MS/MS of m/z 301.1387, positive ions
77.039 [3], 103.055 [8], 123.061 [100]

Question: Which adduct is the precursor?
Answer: [M+H]+
Question: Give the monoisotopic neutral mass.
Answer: 300.1308
Question: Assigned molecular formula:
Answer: C14H21FN2O2S
Question: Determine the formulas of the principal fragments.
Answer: 123.061 C8H8F+; 103.055 C8H7+; 77.039 C6H5+
Question: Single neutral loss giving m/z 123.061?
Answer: C6H14N2O2S
Question: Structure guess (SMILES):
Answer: CCNS(=O)(=O)C1CCN(Cc2ccc(F)cc2C)C1
Question: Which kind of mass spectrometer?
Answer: Bruker timsTOF Pro 2
Question: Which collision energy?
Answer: 40 eV
Question: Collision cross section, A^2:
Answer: 168.3
